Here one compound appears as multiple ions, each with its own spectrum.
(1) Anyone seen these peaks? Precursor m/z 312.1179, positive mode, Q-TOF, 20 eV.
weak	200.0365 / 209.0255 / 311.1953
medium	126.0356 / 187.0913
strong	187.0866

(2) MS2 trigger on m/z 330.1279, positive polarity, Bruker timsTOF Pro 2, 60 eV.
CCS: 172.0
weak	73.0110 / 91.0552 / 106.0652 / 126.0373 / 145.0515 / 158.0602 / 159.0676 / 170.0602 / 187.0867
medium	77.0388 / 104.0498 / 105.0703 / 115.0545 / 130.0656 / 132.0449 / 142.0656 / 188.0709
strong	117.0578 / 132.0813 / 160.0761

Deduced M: 329.1212 from 312.1179 as [M+H-H2O]+, 329.1206 from 330.1279 as [M+H]+.
Elemental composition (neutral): C17H19N3O2S. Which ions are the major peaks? from the [M+H-H2O]+ precursor, 187.0866 C11H11N2O+; 126.0356 C6H8NS+. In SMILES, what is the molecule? Cc1cnc(C(C)NC(=O)c2ccccc2N2CCCC2=O)s1.
